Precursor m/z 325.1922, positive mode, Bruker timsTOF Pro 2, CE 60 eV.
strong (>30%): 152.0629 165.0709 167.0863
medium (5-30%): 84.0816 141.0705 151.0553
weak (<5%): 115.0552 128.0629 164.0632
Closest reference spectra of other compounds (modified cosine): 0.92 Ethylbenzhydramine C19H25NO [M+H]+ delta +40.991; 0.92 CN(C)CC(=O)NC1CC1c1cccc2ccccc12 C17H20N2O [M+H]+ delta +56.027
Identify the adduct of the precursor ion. [M+H]+
Formula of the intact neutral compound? C20H24N2O2
MS2 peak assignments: 167.0863 C13H11+, 165.0709 C13H9+, 84.0816 C5H10N+
What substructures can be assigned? amide, secondary amine, benzene ring, piperidine
Canonical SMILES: c1ccccc1C(NC(=O)COC1CCNCC1)c1ccccc1
Compound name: N-(diphenylmethyl)-2-(piperidin-4-yloxy)acetamide
